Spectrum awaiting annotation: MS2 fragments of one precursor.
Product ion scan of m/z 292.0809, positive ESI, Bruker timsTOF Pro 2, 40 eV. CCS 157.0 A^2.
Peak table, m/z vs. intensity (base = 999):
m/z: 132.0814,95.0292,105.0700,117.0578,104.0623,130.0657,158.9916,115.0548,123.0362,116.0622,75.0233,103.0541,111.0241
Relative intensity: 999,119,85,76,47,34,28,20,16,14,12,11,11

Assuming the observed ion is [M+H]+, M is 292.0809 - 1.0073 = 291.0736 Da.
Taking C15H14FNO2S from the 41 candidates at 10 ppm (+2.4 ppm error, RDBE 9).
Fragment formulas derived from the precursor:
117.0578 C8H7N+, loss of C7H8FO2S
105.0700 C8H9+, loss of C7H6FNO2S
104.0623 C8H8+, loss of C7H7FNO2S
95.0292 C6H4F+, loss of C9H11NO2S
Pieces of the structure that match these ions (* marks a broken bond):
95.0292 *c1ccccc1F
Which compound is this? 2-(2-fluorobenzenesulfonyl)-1,2,3,4-tetrahydroisoquinoline, C15H14FNO2S, SMILES O=S(=O)(c1ccccc1F)N1CCc2ccccc2C1.
